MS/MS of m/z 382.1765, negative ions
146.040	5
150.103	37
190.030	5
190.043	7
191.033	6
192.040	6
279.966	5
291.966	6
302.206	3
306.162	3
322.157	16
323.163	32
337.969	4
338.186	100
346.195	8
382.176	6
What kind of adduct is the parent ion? [M-H]-
Molecular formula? C21H25N3O4
Q: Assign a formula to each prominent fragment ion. 338.186 C20H24N3O2-, 322.157 C19H20N3O2-, 150.103 C8H12N3-
In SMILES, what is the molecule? CCCc1nc(C)cc(N2CC3c4cccc(OC)c4OCC3(C(=O)O)C2)n1
MS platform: Orbitrap ID-X
Which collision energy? merged NCE 20/30/60
